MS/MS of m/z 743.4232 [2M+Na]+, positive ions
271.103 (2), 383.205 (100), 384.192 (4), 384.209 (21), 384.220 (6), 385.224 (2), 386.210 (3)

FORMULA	C19H28N4O3
FRAGMENTS	383.205 C19H28N4NaO3+
INSTRUMENT	Bruker timsTOF Pro 2
COLLISION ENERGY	60 eV
CCS	260.3
